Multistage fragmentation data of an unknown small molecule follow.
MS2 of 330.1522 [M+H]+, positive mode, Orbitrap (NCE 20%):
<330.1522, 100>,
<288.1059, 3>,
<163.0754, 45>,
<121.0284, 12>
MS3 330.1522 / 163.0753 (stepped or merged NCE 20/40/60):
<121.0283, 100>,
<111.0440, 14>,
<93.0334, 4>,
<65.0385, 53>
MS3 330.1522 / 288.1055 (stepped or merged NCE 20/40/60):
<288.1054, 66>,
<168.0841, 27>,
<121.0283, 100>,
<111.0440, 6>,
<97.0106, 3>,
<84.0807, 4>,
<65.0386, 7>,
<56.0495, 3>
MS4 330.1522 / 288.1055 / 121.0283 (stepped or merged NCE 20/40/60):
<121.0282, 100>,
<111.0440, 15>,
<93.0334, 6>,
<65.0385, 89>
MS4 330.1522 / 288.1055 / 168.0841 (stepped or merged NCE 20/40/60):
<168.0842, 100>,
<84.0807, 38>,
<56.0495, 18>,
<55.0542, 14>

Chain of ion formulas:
C19H24NO2S+, minus C9H13NS gives C10H11O2+
C19H24NO2S+, minus C3H6 gives C16H18NO2S+, minus C9H13NS gives C7H5O2+
C19H24NO2S+, minus C3H6 gives C16H18NO2S+, minus C7H4O2 gives C9H14NS+
Question: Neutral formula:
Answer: C19H23NO2S
Question: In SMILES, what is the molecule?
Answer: CC(C)Oc1ccc(C(=O)N2CCC(c3ccsc3)CC2)cc1
